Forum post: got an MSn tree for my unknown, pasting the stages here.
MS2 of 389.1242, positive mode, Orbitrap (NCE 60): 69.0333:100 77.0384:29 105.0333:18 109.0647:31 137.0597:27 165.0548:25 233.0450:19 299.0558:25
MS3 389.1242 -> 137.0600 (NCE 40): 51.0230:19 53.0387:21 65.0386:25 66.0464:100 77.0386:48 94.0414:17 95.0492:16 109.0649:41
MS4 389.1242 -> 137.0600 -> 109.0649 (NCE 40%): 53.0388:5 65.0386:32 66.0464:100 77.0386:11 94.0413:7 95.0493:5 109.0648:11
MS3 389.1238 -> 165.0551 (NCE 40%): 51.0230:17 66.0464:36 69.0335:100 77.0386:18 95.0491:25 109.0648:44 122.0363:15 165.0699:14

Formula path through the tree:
C20H21O8+ -(C12H12O6)-> C8H9O2+ -(CO)-> C7H9O+
C20H21O8+ -(C11H12O5)-> C9H9O3+
1. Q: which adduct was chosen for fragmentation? [M+H]+
2. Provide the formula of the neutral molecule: C20H20O8
3. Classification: Organooxygen compounds / Carbonyl compounds
4. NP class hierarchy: Polyketides > Cyclic polyketides
5. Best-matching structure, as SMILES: CC=Cc1occ(C(=O)c2c(OC)cc(OC)cc2C(=O)OC)c(=O)c1OC
6. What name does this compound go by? 3-O-methylfunicone
7. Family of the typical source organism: Trichocomaceae
